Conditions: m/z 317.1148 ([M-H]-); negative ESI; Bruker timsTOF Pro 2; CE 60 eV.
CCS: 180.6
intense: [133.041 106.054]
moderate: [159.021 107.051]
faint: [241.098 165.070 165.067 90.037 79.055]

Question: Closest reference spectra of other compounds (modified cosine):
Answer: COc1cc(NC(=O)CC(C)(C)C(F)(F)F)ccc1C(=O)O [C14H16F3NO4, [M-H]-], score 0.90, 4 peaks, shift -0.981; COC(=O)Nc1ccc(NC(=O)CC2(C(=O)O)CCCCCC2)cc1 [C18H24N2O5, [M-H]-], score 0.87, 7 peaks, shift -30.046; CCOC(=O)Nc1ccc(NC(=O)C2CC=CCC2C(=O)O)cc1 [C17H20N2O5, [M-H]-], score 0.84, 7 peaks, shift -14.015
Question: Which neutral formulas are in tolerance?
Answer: C16H18N2O5 (+1.6 ppm), C19H17F3O (-3.4 ppm), C9H21ClF2N6S (+5.0 ppm), C20H18N2S (+9.5 ppm); 57 CHNOPSFCl formulas within 10 ppm
Question: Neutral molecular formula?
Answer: C16H18N2O5
Question: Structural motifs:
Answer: carboxylic acid; amide; methoxy; carbamate; benzene ring
Question: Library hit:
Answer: 6-({3-[(methoxycarbonyl)amino]phenyl}carbamoyl)cyclohex-3-ene-1-carboxylic acid
Question: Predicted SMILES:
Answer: O=C(Nc1cccc(NC(=O)C2CC=CCC2C(=O)O)c1)OC
